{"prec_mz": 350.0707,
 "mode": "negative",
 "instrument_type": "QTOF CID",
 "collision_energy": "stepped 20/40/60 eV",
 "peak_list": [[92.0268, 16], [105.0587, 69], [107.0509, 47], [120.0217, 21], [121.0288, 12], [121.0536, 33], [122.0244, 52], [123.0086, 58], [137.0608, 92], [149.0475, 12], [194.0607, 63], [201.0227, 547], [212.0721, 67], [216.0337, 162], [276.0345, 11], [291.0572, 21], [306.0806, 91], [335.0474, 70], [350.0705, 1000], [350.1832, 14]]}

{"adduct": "[M-H]-", "neutral_mass": "351.0777", "precursor_ion": "C16H16NO6S-", "fragments": "335.0474 C15H13NO6S-, 306.0806 C15H16NO4S-, 216.0337 C8H10NO4S-, 201.0227 C8H9O4S-, 137.0608 C8H9O2-", "neutral_losses": "CH3 (a methyl radical) to 335.0474, CO2 (carbon dioxide) to 306.0806", "formula": "C16H17NO6S", "rdbe": "9", "groups": "carboxylic acid, methoxy, aniline nitrogen, sulfonamide, benzene ring", "smiles": "c1cc(NS(=O)(=O)c2cc(OC)ccc2OC)c(C)c(C(=O)O)c1", "name": "3-(2,5-dimethoxybenzenesulfonamido)-2-methylbenzoic acid"}
